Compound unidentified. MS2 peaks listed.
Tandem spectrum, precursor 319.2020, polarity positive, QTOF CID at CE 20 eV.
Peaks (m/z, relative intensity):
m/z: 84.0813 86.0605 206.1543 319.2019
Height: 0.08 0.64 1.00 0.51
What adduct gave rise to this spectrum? [M+H]+
From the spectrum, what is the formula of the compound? C18H26N2O3
Annotated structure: C1COCC(C(=O)N2CCC(Oc3cc(C)ccc3C)CC2)N1
